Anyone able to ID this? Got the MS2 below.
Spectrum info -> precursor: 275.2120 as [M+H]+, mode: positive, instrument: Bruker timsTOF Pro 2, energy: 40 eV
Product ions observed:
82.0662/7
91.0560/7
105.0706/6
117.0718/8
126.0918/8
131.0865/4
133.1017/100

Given [M+H]+, one obtains M = 275.2120 - 1.0073 = 274.2047 Da.
Note: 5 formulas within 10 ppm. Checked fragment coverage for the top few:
C17H26N2O +0.8 ppm, 100%
C14H27FN2O2 -3.4 ppm, 21%
C15H31O2P -5.3 ppm, 0%
C10H23FN8 +6.4 ppm, 11%
Taking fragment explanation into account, C17H26N2O ranks highest (+0.8 ppm; RDBE 6).
Product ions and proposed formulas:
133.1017 C10H13+, loss of C7H14N2O
131.0865 C10H11+, loss of C7H16N2O
126.0918 C7H12NO+, loss of C10H15N
117.0718 C9H9+, loss of C8H18N2O
105.0706 C8H9+, loss of C9H18N2O
91.0560 C7H7+, loss of C10H20N2O; benzyl/tropylium
82.0662 C5H8N+, loss of C12H19NO
Interpreted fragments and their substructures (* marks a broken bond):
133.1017 *Cc1c(C)cc(C)cc1C
131.0865 *Cc1c(C)cc(C)cc1C
126.0918 *C(=O)CC1CCNCC1
117.0718 *c1c(C)cc(C)cc1C
The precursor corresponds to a C17H26N2O species with structure Cc1cc(C)c(CNC(=O)CC2CCNCC2)c(C)c1.
